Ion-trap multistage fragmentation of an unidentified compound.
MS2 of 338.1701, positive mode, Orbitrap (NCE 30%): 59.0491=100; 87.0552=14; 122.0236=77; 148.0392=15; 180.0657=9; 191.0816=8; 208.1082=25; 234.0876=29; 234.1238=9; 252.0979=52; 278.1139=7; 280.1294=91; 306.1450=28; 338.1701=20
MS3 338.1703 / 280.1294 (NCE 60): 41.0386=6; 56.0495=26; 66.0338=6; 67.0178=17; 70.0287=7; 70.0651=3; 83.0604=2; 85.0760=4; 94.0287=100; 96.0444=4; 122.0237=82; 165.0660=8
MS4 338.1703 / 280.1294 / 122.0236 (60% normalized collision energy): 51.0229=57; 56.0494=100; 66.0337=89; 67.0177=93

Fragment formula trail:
C16H24N3O5+, minus C3H6O gives C13H18N3O4+, minus C7H14N2O2 gives C6H4NO2+
ADDUCT: [M+H]+
FORMULA: C16H23N3O5
SMILES: CCOC(=O)N1CCN(C(=O)c2ccnc(OCCOC)c2)CC1
